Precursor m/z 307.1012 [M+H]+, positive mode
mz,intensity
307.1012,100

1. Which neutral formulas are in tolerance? C17H14N4S (0.0 ppm), C11H13F3N4O3 (-0.2 ppm), C8H18Cl2F2N6 (+0.4 ppm), C11H21F3O2S2 (+1.4 ppm), C15H16FN2O2P (+1.9 ppm); 25 CHNOPSFCl formulas within 5 ppm
2. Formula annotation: C17H14N4S
3. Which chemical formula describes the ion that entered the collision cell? C17H15N4S+
4. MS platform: Orbitrap ID-X
5. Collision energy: 20% (normalized)
